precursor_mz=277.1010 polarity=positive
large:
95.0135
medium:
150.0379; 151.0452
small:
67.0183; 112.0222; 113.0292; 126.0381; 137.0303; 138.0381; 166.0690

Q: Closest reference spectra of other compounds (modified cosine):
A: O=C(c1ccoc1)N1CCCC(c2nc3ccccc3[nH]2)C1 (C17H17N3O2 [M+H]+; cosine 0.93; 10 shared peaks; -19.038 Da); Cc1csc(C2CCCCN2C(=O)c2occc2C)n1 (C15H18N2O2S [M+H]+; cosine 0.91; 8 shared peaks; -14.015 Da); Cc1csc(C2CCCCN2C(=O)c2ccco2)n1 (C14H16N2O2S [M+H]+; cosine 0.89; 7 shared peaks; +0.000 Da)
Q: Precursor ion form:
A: [M+H]+
Q: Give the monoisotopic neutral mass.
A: 276.0932
Q: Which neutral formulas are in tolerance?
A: C12H10F2N6 (+0.8 ppm), C14H16N2O2S (+1.7 ppm), C11H17FN2O3S (-2.4 ppm), C7H16F3N4O2P (-9.3 ppm); 36 CHNOPSFCl formulas within 10 ppm
Q: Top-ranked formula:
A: C14H16N2O2S
Q: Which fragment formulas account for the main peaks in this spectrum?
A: 151.0452 C8H9NS+, 150.0379 C8H8NS+, 137.0303 C7H7NS+, 95.0135 C5H3O2+, 67.0183 C4H3O+
Q: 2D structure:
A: Cc1csc(C2CCCN(C(=O)c3ccoc3)C2)n1
Q: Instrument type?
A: Bruker timsTOF Pro 2
Q: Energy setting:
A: 60 eV
Q: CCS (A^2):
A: 156.7
